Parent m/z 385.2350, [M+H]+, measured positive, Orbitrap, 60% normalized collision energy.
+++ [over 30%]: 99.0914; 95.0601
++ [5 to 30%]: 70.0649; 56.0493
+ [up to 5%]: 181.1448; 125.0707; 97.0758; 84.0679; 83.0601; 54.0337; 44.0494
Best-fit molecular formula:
C20H28N6O2
Assigned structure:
CC(C)C(=O)Nc1ccc(NC(=O)N2CCN(Cc3nccn3C)CC2)cc1
